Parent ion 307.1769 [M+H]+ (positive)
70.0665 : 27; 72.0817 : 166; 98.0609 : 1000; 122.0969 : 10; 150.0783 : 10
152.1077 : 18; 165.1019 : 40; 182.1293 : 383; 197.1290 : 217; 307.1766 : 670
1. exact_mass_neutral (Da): 306.1692
2. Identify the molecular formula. C15H22N4O3
3. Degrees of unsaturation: 7
4. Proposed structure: CC(C)C(NC(=O)C1CCCC(=O)N1)c1nc(C2CC2)no1
5. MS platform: Bruker timsTOF Pro 2
6. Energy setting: stepped 20/40/60 eV
7. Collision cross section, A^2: 180.1
